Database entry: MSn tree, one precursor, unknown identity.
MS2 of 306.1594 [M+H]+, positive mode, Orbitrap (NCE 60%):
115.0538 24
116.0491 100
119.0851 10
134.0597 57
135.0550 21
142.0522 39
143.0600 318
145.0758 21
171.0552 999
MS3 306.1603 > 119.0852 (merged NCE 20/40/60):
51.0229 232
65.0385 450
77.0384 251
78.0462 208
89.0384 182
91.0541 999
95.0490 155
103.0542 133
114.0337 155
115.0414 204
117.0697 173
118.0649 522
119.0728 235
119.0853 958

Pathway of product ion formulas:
C19H20N3O+ -(C10H9N3O)-> C9H11+
Write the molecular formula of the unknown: C19H19N3O. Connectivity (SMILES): CCc1cccc(C)c1NC(=O)c1ccc(-n2cccn2)cc1.
